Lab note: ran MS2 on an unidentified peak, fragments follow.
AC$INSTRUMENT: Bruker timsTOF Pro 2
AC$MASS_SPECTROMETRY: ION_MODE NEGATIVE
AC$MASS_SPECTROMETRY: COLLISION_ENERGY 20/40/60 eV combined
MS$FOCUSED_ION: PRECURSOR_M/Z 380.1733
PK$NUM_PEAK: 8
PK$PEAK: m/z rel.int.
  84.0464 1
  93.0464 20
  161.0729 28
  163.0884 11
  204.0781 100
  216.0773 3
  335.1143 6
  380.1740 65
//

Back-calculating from [M-H]-, 380.1733 + 1.0073 yields a neutral mass of 381.1806 Da.
There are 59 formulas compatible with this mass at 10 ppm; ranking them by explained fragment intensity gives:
C20H23N5O3 +1.3 ppm, 100%
C17H24FN5O4 -1.7 ppm, 100%
C18H28N3O4P -3.1 ppm, 100%
C15H24ClN9O +3.5 ppm, 100%
Result: C20H23N5O3 (+1.3 ppm, RDBE 12). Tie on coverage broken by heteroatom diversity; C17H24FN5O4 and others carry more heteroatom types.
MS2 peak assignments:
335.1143 C18H15N4O3-, loss of dimethylamine or ethylamine (C2H7N)
216.0773 C11H10N3O2-, loss of C9H12N2O
204.0781 C10H10N3O2-, loss of C10H12N2O
163.0884 C9H11N2O-, loss of C11H11N3O2
161.0729 C9H9N2O-, loss of C11H13N3O2
93.0464 C5H5N2-, loss of C15H17N3O3
Annotated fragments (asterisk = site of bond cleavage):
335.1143 *C(=O)Nc1ccc(CNC(=O)c2ccnc(NC(=O)C3CC3)c2)cc1
216.0773 *CNC(=O)c1ccnc(NC(=O)C2CC2)c1
204.0781 *NC(=O)c1ccnc(NC(=O)C2CC2)c1
163.0884 *c1ccc(NC(=O)N(C)C)cc1
The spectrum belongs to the C20H23N5O3 compound CN(C)C(=O)Nc1ccc(CNC(=O)c2ccnc(NC(=O)C3CC3)c2)cc1.
